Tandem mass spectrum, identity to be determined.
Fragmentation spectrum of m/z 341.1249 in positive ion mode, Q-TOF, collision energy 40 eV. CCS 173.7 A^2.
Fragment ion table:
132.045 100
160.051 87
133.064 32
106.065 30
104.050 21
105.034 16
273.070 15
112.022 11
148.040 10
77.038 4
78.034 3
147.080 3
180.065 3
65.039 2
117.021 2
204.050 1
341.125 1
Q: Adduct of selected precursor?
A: [M+H]+
Q: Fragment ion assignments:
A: 160.051 C8H6N3O+, 132.045 C8H6NO+, 106.065 C7H8N+, 105.034 C7H5O+, 104.050 C7H6N+
Q: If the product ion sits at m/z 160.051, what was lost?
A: C9H11NO3
Q: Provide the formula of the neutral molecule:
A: C17H16N4O4
Q: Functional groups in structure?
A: ester, amide, methoxy, benzene ring
Q: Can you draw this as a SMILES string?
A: COC(=O)COc1ccc(NC(=O)c2ccc3c(c2)nnn3C)cc1
